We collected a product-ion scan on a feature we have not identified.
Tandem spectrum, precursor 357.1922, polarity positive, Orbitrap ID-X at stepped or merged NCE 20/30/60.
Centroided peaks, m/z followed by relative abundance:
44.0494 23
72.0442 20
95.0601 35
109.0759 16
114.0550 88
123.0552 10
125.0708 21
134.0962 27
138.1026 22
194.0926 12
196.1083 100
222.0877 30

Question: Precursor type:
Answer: [M+H]+
Question: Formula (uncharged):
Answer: C19H24N4O3
Question: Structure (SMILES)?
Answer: CCc1cc(NC(=O)C2OCC(=O)N(C)C2c2cnn(C)c2)ccc1C
Question: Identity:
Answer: rac-(2R,3R)-N-(3-ethyl-4-methylphenyl)-4-methyl-3-(1-methyl-1H-pyrazol-4-yl)-5-oxomorpholine-2-carboxamide
